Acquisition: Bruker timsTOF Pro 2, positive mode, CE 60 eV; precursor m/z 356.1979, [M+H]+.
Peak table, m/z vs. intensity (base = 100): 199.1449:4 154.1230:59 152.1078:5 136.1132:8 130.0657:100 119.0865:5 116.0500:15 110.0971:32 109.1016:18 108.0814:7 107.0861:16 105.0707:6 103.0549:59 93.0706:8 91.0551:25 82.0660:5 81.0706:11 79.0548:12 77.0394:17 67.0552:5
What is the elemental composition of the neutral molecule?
C20H25N3O3
Proposed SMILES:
O=C(CCc1ccc(C#N)cc1)N1CCC(C2CCC(C(N)=O)O2)CC1
